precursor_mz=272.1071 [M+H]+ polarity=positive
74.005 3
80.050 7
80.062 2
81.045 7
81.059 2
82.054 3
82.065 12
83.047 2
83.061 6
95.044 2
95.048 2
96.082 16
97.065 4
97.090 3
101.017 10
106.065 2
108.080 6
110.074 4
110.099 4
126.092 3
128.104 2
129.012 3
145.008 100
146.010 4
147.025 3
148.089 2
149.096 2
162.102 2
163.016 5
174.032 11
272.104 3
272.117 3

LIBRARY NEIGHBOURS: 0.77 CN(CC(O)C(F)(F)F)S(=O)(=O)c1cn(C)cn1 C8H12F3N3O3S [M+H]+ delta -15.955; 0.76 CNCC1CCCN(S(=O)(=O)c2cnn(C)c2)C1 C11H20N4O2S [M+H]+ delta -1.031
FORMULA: C11H17N3O3S
FRAGMENTS: 145.008 C4H5N2O2S+, 96.082 C6H10N+, 82.065 C5H8N+
GROUPS: sulfonamide; pyrrolidine; imidazole
SMILES: Cn1cnc(S(=O)(=O)N2CCC3(CCOC3)C2)c1
INSTRUMENT: Bruker timsTOF Pro 2
COLLISION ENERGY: 40 eV
CCS: 162.0
